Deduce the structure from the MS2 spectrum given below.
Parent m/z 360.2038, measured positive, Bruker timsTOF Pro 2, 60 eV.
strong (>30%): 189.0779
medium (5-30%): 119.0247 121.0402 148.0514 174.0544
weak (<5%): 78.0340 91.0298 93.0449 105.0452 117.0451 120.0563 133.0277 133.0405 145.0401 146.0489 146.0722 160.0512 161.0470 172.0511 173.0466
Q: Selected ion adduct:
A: [M+H]+
Q: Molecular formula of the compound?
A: C18H25N5O3
Q: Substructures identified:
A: urea; pyridine; morpholine; pyrazole
Q: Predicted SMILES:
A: Cc1nn(C)c2ncc(NC(=O)N3CC(C)(C)OC4(CCOC4)C3)cc12
